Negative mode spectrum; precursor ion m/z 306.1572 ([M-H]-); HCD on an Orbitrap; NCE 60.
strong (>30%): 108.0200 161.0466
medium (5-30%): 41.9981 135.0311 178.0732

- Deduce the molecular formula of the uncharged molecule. C14H21N5O3
- Connectivity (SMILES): CC(C)CC(C)OC(=O)NC(C)c1nnc2c(=O)[nH]ccn12
